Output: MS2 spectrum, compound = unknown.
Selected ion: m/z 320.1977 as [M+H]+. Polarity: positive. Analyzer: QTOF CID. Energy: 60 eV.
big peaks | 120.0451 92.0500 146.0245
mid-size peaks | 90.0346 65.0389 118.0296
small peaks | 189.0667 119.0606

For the [M+H]+ case the neutral comes to 320.1977 - 1.0073 = 319.1904 Da.
Only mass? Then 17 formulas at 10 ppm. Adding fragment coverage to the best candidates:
C10H25N9OS +0.5 ppm, 53%
C17H25N3O3 +2.6 ppm, 100%
C15H22FN7 -5.2 ppm, 85%
C22H25NO -10.0 ppm, 84%
The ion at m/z 146.0245 discriminates the candidates: C17H25N3O3 gives C8H4NO2+, while C15H22FN7 offers no subformula.
Going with C17H25N3O3 here - most fragments fit it, +2.6 ppm off, RDBE 7.
Main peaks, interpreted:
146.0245 C8H4NO2+, loss of C9H22N2O
120.0451 C7H6NO+, loss of C10H20N2O2
92.0500 C6H6N+, loss of C11H20N2O3
90.0346 C6H4N+, loss of C11H22N2O3
65.0389 C5H5+, loss of C12H21N3O3
Result: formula C17H25N3O3, SMILES CC(C)NC(=O)Nc1ccc(C(=O)N2CCOCC2(C)C)cc1
